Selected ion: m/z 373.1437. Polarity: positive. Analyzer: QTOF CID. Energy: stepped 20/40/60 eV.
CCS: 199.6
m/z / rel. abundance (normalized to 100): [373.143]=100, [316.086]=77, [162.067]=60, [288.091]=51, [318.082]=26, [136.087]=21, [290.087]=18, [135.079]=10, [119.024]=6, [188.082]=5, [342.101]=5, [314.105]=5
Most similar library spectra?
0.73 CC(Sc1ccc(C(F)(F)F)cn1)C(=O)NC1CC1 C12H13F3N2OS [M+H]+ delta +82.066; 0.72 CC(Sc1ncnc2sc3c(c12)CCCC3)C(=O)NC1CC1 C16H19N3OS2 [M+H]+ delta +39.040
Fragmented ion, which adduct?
[M+H]+
MolecularFormula:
C19H21ClN4O2
Ion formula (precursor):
C19H22ClN4O2+
Peak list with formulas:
316.086 C16H15ClN3O2+, 288.091 C15H15ClN3O+, 162.067 C8H8N3O+, 136.087 C7H10N3+, 119.024 C6H3N2O+
How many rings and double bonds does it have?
11
Any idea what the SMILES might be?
CN1CCN(c2ccc(NC(=O)C3Cc4cc(Cl)ccc4O3)cn2)CC1
